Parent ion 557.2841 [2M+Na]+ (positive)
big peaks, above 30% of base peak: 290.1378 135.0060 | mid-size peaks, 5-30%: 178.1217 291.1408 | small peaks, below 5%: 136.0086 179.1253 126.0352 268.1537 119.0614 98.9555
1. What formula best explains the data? C14H21NO4
2. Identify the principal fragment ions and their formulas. 178.1217 C11H16NO+; 135.0060 C5H4NaO3+
3. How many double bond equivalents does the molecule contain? 5
4. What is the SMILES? N1(C(=O)C2CC2C(=O)O)CCOC2(CCCCC2)C1
5. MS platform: Bruker timsTOF Pro 2
6. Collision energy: 60 eV
7. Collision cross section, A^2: 231.3
